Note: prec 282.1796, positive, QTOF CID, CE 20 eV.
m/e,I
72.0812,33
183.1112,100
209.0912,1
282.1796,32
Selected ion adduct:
[M+H]+
Which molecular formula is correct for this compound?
C12H22F3N3O
Formula, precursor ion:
C12H23F3N3O+
Diagnostic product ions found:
72.0812 = valine immonium
Can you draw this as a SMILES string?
CC(C)C(N)C(=O)N1CCN(CC(F)(F)F)C(C)C1
Q: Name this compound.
(2S)-2-amino-3-methyl-1-[3-methyl-4-(2,2,2-trifluoroethyl)piperazin-1-yl]butan-1-one
